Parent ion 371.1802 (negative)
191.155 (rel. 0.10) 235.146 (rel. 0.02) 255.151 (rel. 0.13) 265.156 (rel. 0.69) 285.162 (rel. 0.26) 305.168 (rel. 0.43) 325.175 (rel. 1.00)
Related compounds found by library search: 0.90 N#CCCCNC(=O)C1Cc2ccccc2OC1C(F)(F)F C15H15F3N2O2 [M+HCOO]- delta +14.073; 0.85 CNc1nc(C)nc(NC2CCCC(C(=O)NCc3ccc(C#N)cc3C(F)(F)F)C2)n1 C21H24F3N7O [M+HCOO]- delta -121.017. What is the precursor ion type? [M+HCOO]-. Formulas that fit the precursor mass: C14H25F3N2O3 (+0.8 ppm), C12H30N4O2S2 (+3.0 ppm), C10H27N6O4P (-3.5 ppm), C14H28F2N2O2S (-6.0 ppm), C12H25ClF2N6 (+7.0 ppm); 31 CHNOPSFCl formulas within 10 ppm. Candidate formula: C14H25F3N2O3. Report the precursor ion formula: C15H26F3N2O5-. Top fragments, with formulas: 325.175 C14H24F3N2O3-; 305.168 C14H23F2N2O3-; 285.162 C14H22FN2O3-; 265.156 C14H21N2O3-; 255.151 C13H20FN2O2-. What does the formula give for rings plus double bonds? 2. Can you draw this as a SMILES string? CC(C)(C)CC(CO)NC(=O)C1COCCN1CC(F)(F)F. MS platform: Bruker timsTOF Pro 2. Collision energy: 20 eV. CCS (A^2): 182.1.
